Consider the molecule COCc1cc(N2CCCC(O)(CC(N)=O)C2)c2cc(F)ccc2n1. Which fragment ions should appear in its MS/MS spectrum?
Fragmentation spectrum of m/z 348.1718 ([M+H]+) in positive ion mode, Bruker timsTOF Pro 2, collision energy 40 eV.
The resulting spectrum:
- tall, > 30 %: 257.109 289.135
- medium, 5–30 %: 160.056 229.114 239.099 253.114 254.121 281.109 298.135 299.123 330.162 348.172
Ion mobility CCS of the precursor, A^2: 180.3
